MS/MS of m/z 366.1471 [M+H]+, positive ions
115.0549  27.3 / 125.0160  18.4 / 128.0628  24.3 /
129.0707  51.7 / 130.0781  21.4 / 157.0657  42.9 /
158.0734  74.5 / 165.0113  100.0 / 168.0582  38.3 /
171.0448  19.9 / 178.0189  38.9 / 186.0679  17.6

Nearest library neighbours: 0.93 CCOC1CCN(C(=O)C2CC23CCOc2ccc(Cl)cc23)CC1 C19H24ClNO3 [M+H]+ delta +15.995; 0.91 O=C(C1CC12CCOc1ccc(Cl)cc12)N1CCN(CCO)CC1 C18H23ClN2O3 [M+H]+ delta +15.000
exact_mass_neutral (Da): 365.1394
Molecular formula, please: C19H24ClNO4
For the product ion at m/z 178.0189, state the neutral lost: C9H18NO3
Compound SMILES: O=C(NCC1(CCO)CCOC1)C1CC12CCOc1ccc(Cl)cc12
MS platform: Bruker timsTOF Pro 2
Which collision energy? 60 eV
CCS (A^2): 187.3
